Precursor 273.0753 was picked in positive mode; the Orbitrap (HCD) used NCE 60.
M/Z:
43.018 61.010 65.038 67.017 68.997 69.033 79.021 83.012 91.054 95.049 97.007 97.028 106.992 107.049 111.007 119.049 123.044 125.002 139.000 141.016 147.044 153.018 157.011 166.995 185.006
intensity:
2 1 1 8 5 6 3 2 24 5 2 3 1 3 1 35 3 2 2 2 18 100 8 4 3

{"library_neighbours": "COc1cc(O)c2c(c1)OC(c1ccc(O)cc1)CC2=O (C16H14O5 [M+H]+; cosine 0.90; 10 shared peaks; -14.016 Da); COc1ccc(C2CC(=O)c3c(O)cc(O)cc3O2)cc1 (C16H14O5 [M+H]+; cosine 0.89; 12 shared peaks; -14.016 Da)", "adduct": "[M+H]+", "candidate_formulas": "C7H16N2O7S (+0.7 ppm), C15H12O5 (-1.7 ppm), C9H13N4O4P (+2.1 ppm), C10H21ClO2S2 (+3.2 ppm), C16H13FOS (+3.3 ppm); 19 CHNOPSFCl formulas within 5 ppm", "formula": "C15H12O5", "fragments": "153.018 C7H5O4+, 147.044 C9H7O2+, 119.049 C8H7O+, 97.028 C5H5O2+, 95.049 C6H7O+, 91.054 C7H7+", "diagnostic_ions": "147.044 = coumaroyl acylium; 91.054 = benzyl/tropylium", "class": "Phenylpropanoids and polyketides > Linear 1,3-diarylpropanoids", "np_class": "Shikimates and Phenylpropanoids; Flavonoids", "smiles": "O=C(C=Cc1ccc(O)cc1)c1c(O)cc(O)cc1O", "name": "naringenin chalcone", "reported_from": "Streptomyces venezuelae, Salvia xalapensis, Salvia leucantha and others"}
